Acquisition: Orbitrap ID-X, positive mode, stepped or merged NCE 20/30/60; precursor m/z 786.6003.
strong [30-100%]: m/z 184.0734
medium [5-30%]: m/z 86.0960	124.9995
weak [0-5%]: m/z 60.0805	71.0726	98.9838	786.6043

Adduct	[M]+
Formula	C44H85NO8P+
Smiles	CCCCCCCCC=CCCCCCCCC(=O)OCC(COP(=O)(O)OCC[N+](C)(C)C)OC(=O)CCCCCCCC=CCCCCCCCC
